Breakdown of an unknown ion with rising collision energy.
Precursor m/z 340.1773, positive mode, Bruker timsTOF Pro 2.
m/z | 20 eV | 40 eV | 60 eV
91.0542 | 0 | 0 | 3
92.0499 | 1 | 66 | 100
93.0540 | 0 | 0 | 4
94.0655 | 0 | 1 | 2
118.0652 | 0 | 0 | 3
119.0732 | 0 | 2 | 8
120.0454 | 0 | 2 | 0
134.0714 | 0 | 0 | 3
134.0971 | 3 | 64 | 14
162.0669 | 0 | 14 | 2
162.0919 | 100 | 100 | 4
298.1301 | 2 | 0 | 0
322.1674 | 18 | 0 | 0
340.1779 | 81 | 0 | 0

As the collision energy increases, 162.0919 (C10H12NO+) gives way to 92.0499 (C6H6N+) as the dominant ion.
adduct: [M+H]+
fragments: 322.1674 C18H20N5O+; 162.0919 C10H12NO+; 162.0669 C8H8N3O+; 134.0971 C9H12N+; 92.0499 C6H6N+
formula: C18H21N5O2
smiles: CC(C)Nc1cccc(C(=O)NCCc2nnc(-c3ccco3)[nH]2)c1
